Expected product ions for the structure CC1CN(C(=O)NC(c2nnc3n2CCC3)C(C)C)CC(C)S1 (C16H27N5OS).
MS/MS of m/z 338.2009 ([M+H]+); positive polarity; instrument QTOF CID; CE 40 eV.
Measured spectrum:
short, up to 5% | 81.0701 [C6H9+] / 115.0576 [C6H11S+] / 122.0715 [C6H8N3+] / 136.0873 [C7H10N3+] / 158.0644 [C7H12NOS+]
medium, 5 to 30% | 110.0716 [C5H8N3+]
tall, over 30% | 164.1188 [C9H14N3+] / 207.1246 [C10H15N4O+]
CCS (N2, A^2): 184.6
